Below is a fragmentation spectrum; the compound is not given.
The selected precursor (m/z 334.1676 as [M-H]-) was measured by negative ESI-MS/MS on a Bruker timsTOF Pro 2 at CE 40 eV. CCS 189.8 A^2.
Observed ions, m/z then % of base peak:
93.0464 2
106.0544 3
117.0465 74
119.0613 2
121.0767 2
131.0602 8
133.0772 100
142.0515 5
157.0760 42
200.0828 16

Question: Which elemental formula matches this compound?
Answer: C19H21N5O
Question: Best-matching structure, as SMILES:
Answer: Cc1ccnn1-c1ccc(C(=O)N2CCCCC2c2ncc[nH]2)cc1
Question: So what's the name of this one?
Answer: 2-(1H-imidazol-2-yl)-1-[4-(5-methyl-1H-pyrazol-1-yl)benzoyl]piperidine
